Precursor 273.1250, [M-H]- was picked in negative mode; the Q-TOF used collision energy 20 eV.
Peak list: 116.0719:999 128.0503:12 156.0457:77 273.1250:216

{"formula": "C15H18N2O3", "fragments": "156.0457 C10H6NO-, 116.0719 C5H10NO2-", "smiles": "CC(C)C(NC(=O)Cc1c[nH]c2ccccc12)C(=O)O", "name": "2-[2-(1H-indol-3-yl)acetamido]-3-methylbutanoic acid", "reported_from": "Solanum lycopersicum"}
